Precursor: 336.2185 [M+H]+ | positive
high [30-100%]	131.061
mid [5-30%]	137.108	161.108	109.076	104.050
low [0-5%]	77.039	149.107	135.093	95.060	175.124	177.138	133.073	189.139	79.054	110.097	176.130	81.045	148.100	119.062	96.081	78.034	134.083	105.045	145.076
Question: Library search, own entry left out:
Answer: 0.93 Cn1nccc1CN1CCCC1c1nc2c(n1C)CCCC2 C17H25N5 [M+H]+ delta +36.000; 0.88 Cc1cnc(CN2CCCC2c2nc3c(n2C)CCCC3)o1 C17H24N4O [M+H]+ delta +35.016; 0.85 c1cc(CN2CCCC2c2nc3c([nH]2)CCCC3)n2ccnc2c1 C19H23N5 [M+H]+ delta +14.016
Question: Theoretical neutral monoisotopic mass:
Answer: 335.2110
Question: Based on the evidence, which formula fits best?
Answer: C20H25N5
Question: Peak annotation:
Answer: 161.108 C10H13N2+; 137.108 C8H13N2+; 131.061 C8H7N2+
Question: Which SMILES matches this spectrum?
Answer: c1(C2CCCN2Cc2cccc3nccn23)nc2c(n1C)CCCC2
Question: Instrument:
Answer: Bruker timsTOF Pro 2
Question: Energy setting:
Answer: 60 eV
Question: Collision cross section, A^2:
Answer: 172.7
